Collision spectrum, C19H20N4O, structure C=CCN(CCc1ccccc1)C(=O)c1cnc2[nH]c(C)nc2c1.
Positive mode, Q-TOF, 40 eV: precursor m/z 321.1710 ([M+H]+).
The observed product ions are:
              mz    intensity (%)       assignment
        105.0706               13            C8H9+
        133.0641               50           C9H9O+
        134.0713               25          C7H8N3+
        160.0511               18         C8H6N3O+
        162.0668              100         C8H8N3O+
        189.0777               62         C9H9N4O+
        279.1239               14       C16H15N4O+
        321.1705               12       C19H21N4O+
Collision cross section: 177.2
